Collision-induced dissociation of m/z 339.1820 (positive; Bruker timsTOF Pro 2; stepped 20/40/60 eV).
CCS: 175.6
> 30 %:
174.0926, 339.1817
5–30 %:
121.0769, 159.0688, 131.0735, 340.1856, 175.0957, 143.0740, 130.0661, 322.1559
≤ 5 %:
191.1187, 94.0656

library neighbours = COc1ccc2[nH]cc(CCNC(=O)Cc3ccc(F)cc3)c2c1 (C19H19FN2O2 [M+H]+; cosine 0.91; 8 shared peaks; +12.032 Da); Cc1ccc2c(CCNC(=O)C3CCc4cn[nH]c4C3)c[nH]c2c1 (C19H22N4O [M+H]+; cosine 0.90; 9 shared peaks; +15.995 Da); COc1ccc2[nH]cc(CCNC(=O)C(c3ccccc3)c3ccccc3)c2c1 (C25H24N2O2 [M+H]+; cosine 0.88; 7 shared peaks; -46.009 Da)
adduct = [M+H]+
neutral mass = 338.1743
formula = C19H22N4O2
fragments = 322.1559 C19H20N3O2+, 191.1187 C11H15N2O+, 174.0926 C11H12NO+, 143.0740 C10H9N+, 131.0735 C9H9N+, 130.0661 C9H8N+, 121.0769 C7H9N2+, 94.0656 C6H8N+
groups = amide, methoxy, benzene ring, indole, pyrazole
smiles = C1CC(C(=O)NCCc2c[nH]c3ccc(OC)cc23)Cc2[nH]ncc21
name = N-[2-(5-methoxy-1H-indol-3-yl)ethyl]-4,5,6,7-tetrahydro-1H-indazole-6-carboxamide
